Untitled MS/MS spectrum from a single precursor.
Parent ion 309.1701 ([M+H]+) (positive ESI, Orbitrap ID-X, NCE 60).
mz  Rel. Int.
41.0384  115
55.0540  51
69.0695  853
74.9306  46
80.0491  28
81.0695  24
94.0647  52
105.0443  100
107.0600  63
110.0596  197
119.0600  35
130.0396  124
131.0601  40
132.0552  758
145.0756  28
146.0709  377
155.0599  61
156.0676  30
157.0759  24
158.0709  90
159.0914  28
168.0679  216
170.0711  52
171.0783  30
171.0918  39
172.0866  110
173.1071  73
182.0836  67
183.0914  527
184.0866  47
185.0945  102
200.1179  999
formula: C18H20N4O
smiles: Cc1cnccc1OCC1CCN(c2cccnc2C#N)CC1
name: 3-(4-{[(3-methylpyridin-4-yl)oxy]methyl}piperidin-1-yl)pyridine-2-carbonitrile
